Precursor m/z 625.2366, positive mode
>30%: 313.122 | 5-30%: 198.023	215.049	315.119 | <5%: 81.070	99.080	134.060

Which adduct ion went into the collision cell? [2M+H]+
What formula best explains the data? C14H20N2O4S
Assign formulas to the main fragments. 198.023 C8H8NO3S+; 99.080 C6H11O+; 81.070 C6H9+
Structure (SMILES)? Cc1ccc(S(N)(=O)=O)c(C(=O)NC2CCCOCC2)c1
Proper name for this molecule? 5-methyl-N-(oxepan-4-yl)-2-sulfamoylbenzamide
Which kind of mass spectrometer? Bruker timsTOF Pro 2
Collision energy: 40 eV
CCS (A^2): 239.3
